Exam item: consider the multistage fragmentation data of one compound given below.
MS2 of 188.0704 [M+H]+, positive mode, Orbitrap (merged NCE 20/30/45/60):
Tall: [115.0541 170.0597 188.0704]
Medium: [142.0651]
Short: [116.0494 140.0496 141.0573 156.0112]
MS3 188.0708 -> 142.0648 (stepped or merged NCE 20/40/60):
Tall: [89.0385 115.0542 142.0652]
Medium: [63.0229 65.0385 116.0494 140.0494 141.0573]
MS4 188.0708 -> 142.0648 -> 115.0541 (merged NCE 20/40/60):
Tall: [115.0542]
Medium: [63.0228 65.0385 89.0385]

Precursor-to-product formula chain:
C11H10NO2+ -(CH2O2)-> C10H8N+ -(CHN)-> C9H7+
Formula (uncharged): C11H9NO2. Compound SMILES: c1(C)ccc2cccc(C(=O)O)c2n1.
